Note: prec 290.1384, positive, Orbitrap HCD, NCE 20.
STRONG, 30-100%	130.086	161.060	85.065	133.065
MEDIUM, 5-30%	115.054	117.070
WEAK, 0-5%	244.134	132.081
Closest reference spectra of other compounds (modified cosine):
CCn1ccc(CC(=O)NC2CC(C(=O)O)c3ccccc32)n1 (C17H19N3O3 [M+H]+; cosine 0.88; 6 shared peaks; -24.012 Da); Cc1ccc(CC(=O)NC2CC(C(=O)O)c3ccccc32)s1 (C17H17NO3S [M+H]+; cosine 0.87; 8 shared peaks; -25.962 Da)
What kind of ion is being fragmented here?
[M+H]+
Neutral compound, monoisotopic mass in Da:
289.1314
Formula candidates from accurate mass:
C16H19NO4 (-1.0 ppm), C7H21FN5O4P (-1.4 ppm), C11H19F4NO3 (+3.5 ppm); 13 CHNOPSFCl formulas within 5 ppm
What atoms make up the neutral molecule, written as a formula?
C16H19NO4
Assign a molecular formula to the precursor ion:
C16H20NO4+
Resolved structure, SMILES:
O=C(NC1(C(=O)O)CCc2ccccc21)C1CCCCO1
